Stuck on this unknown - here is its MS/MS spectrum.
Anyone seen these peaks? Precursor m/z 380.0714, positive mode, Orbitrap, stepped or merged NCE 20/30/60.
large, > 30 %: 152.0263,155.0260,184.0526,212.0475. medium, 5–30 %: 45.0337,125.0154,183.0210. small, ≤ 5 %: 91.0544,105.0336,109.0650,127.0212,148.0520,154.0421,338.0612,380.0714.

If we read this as [M+H]+, the neutral should be 380.0714 - 1.0073 = 379.0641 Da.
formula_candidates=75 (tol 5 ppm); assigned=C18H18ClNO4S; error=-1.0 ppm; rdbe=10
Annotated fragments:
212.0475 C10H11ClNO2+, loss of C8H8O2S
184.0526 C9H11ClNO+, loss of C9H8O3S
183.0210 C9H8ClO2+, loss of C9H11NO2S
155.0260 C8H8ClO+, loss of C10H11NO3S
152.0263 C8H7ClN+, loss of C10H12O4S
125.0154 C7H6Cl+, loss of C11H13NO4S; chlorobenzyl
45.0337 C2H5O+, loss of C16H14ClNO3S
Matched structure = vicagrel, C18H18ClNO4S, COC(=O)C(c1ccccc1Cl)N1CCc2sc(OC(C)=O)cc2C1
